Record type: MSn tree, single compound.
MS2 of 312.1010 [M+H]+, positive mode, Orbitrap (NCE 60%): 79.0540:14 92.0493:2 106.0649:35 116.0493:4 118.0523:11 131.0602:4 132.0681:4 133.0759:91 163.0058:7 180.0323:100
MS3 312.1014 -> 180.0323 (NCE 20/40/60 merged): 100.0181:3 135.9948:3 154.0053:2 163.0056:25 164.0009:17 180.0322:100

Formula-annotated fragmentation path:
C16H15ClN5+ -(C8H8N2)-> C8H7ClN3+
Which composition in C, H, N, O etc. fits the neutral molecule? C16H14ClN5. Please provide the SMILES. Clc1ccc2ncnc(N3C4CCC3c3cn[nH]c3C4)c2c1.
